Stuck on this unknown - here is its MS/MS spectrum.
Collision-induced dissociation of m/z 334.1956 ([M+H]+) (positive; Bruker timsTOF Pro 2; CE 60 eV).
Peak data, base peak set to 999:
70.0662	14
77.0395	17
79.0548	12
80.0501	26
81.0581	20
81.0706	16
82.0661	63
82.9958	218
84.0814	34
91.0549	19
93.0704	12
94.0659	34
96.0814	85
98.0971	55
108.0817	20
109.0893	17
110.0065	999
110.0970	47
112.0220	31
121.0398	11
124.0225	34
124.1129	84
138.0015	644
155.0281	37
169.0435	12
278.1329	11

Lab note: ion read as [M+H]+, so M = 334.1956 - 1.0073 = 333.1883 Da.
A 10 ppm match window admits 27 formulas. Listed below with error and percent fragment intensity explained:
C15H28FN3O2S -0.9 ppm, 70%
C16H32NO2PS -2.4 ppm, 69%
C18H27N3OS +2.5 ppm, 95%
C11H24FN9S +7.2 ppm, 69%
Fragment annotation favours C18H27N3OS, with a +2.5 ppm error and RDBE of 7.
Assign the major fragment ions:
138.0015 C6H4NOS+, loss of C12H24N2
124.1129 C8H14N+, loss of C10H14N2OS
110.0065 C5H4NS+, loss of C13H24N2O
96.0814 C6H10N+, loss of C12H18N2OS
82.0661 C5H8N+, loss of C13H20N2OS
Substructure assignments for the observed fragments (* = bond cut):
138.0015 *Sc1cc(C(*)=O)ccn1
124.1129 *CCC1CCC(C*)N1C
110.0065 *Sc1cc(*)ccn1
82.0661 *C1CCC(*)N1C
In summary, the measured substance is CN1C2CCC1CN(C(=O)c1ccnc(SC(C)(C)C)c1)CC2, of composition C18H27N3OS.
Some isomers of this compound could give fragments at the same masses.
